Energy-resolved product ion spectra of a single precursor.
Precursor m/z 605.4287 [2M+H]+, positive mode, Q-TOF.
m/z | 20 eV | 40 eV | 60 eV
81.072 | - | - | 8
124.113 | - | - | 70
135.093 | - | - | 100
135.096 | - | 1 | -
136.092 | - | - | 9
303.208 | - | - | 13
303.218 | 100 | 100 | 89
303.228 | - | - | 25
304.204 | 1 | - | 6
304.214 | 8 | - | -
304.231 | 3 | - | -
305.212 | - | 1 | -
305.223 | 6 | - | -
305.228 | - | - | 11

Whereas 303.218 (C17H27N4O+) is the most intense fragment under gentle conditions, 135.093 (C8H11N2+) prevails under harsh ones.
MS2 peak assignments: 303.218 C17H27N4O+, 135.093 C8H11N2+, 124.113 C8H14N+
Composition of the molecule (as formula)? C17H26N4O
Compound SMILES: Cn1nc(CNC(=O)C23CCCCC2NCC3)cc1C1CC1
